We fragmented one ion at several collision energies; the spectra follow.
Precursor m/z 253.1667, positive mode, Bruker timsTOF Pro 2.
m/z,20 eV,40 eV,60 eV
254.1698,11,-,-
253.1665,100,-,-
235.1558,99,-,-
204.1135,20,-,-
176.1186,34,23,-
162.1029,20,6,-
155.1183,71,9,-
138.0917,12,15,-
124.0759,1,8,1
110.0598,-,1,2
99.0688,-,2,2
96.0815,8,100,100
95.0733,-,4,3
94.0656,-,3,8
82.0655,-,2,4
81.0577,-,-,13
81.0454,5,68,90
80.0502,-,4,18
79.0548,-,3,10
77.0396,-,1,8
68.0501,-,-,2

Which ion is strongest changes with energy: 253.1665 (C12H21N4O2+) at the low end, 96.0815 (C6H10N+) at the high end.
What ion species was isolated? [M+H]+
Give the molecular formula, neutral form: C12H20N4O2
Which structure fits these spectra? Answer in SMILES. n1[nH]ccc1CN1CCCC(O)(CC(=O)NC)C1
